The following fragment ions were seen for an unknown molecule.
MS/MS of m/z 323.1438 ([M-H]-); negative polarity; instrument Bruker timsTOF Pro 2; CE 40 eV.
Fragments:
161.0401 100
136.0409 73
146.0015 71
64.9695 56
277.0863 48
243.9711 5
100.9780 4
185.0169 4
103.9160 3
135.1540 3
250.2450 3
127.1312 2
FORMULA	C16H24N2O3S
SMILES	CCCCS(=O)(=O)NC1CCCN(C(=O)c2ccccc2)C1
